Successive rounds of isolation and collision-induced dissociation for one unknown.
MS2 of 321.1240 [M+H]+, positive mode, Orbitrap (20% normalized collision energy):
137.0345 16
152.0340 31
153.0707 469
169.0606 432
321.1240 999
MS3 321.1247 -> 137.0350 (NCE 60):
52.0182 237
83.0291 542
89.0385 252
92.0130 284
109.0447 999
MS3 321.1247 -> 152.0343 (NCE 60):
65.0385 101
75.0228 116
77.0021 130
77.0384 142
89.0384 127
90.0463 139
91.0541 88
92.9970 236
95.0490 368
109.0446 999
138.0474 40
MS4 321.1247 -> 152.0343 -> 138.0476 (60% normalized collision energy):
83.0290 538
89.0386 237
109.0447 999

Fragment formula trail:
C16H18FN2O4+ -(C10H13FO2)-> C6H5N2O2+
C16H18FN2O4+ -(C9H12FNO)-> C7H6NO3+
Based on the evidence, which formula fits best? C16H17FN2O4. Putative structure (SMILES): c1cc(OC)c(F)cc1C(C)NC(=O)c1c[nH]c(=O)cc1OC.
